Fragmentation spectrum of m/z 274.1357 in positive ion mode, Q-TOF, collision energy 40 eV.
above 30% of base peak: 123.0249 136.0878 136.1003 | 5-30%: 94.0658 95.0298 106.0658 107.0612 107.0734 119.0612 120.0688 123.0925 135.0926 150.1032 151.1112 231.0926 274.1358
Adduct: [M+H]+
Q: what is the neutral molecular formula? C15H16FN3O
What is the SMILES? C(=O)(NCc1ccnc(N(C)C)c1)c1ccc(F)cc1
Library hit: N-{[2-(dimethylamino)pyridin-4-yl]methyl}-4-fluorobenzamide
